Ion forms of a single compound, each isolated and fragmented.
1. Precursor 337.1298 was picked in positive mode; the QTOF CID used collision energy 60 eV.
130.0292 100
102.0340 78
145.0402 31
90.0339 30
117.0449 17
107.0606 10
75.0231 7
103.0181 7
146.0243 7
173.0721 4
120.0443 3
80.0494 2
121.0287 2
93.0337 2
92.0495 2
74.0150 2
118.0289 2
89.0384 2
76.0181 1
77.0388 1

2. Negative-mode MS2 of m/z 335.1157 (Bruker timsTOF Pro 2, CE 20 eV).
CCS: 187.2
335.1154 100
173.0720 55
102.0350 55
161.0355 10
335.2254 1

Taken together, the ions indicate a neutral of 336.1225 from 337.1298 as [M+H]+, 336.1230 from 335.1157 as [M-H]-.
FORMULA: C18H16N4O3
FRAGMENTS: from the [M-H]- precursor, 173.0720 C10H9N2O-, 161.0355 C8H5N2O2-, 102.0350 C7H4N-
SMILES: CCn1nc(C(=O)Nc2ccc(C(N)=O)cc2)c2ccccc2c1=O
